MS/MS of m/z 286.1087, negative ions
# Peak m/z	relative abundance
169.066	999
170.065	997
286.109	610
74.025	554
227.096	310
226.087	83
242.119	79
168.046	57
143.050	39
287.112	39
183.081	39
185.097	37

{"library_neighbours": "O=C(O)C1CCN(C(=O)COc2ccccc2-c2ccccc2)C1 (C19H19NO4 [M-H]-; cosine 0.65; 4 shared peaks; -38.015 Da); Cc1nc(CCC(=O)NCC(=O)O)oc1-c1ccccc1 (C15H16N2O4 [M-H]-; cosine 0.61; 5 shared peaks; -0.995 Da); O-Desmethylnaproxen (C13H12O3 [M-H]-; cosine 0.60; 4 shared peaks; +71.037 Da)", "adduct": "[M-H]-", "candidate_formulas": "C16H17NO4 (+0.8 ppm), C17H18FNS (+5.5 ppm), C6H16ClF2N9 (-8.9 ppm), C9H22NO7P (+9.0 ppm); 29 CHNOPSFCl formulas within 10 ppm", "formula": "C16H17NO4", "precursor_ion": "C16H16NO4-", "fragments": "227.096 C14H13NO2-, 169.066 C12H9O-, 74.025 C2H4NO2-", "groups": "carboxylic acid; amide; methoxy; benzene ring", "smiles": "COc1ccc2cc(C(C)C(=O)NCC(=O)O)ccc2c1", "instrument": "Bruker timsTOF Pro 2", "collision_energy": "stepped 20/40/60 eV", "ccs": "181.9"}
